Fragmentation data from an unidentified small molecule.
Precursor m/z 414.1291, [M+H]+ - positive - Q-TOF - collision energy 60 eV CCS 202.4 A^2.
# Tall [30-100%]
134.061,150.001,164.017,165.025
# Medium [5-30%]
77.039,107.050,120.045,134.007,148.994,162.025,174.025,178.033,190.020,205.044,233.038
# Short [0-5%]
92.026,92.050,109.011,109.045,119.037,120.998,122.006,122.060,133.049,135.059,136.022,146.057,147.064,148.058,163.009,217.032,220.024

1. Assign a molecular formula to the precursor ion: C21H21FN3O3S+
2. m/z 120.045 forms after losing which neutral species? C14H15FN2O2S
3. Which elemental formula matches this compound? C21H20FN3O3S
4. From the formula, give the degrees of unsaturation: 13
5. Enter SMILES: COc1ccc(Nc2nc(C(=O)N3CCOC(c4ccccc4F)C3)cs2)cc1
